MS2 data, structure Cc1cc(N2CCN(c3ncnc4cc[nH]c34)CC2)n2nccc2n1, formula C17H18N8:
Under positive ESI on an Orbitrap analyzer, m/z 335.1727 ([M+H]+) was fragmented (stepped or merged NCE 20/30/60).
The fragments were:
44.0495 4 C2H6N+
70.0651 4 C4H8N+
93.0447 5
108.0557 2
118.0400 4 C6H4N3+
120.0556 3 C6H6N3+
134.0713 15 C7H8N3+
144.0557 3 C8H6N3+
148.0869 3
149.0821 4 C7H9N4+
161.0822 47 C8H9N4+
175.0979 17 C9H11N4+
187.0978 86 C10H11N4+
188.0931 3 C9H10N5+
201.1135 9 C11H13N4+
335.1723 100 C17H19N8+
